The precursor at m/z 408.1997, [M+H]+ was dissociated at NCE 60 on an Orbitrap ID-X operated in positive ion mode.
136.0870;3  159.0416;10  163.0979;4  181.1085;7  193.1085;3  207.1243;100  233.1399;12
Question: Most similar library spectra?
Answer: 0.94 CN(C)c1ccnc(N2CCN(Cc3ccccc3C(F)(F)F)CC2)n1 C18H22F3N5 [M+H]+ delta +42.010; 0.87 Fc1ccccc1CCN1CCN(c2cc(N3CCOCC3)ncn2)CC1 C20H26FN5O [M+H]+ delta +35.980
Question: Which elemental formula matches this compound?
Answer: C20H24F3N5O
Question: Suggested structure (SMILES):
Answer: FC(F)(F)c1cccc(CN2CCN(c3nccc(N4CCOCC4)n3)CC2)c1
